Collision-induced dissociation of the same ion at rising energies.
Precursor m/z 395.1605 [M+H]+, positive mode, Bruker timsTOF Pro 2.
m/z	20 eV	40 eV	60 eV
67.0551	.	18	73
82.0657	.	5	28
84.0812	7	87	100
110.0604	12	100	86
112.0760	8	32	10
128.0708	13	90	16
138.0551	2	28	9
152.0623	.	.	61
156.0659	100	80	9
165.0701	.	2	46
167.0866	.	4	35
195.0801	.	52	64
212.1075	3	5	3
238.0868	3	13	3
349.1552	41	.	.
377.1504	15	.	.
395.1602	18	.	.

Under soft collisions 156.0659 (C7H10NO3+) leads; under hard collisions 84.0812 (C5H10N+) leads.
1. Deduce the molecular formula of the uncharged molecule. C22H22N2O5
2. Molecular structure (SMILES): O=C(Nc1cccc(-c2ccc3c(c2)CCO3)c1)C(=O)N1CCC(C(=O)O)CC1
